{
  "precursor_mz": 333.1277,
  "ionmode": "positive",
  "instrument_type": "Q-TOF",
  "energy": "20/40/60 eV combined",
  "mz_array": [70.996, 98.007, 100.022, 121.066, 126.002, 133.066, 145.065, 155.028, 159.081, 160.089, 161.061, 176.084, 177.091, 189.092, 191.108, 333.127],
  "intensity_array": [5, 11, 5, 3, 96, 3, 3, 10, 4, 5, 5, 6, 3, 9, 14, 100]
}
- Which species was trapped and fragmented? [M+H]+
- Empirical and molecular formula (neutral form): C17H20N2O3S
- Report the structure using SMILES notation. COc1cc(CC2CN(C(=O)c3scnc3C)C2)cc(OC)c1
- What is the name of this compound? 5-{3-[(3,5-dimethoxyphenyl)methyl]azetidine-1-carbonyl}-4-methyl-1,3-thiazole
